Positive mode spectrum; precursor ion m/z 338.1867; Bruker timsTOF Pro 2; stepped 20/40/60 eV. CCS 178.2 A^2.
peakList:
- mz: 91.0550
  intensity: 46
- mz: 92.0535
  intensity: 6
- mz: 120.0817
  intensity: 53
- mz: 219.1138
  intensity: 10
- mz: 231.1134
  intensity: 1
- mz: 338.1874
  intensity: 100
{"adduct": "[M+H]+", "formula": "C20H23N3O2", "groups": "amide, lactam, benzene ring, pyridine", "smiles": "Cc1cccc(CCNC(=O)C2CC(=O)N(Cc3ccccc3)C2)n1"}
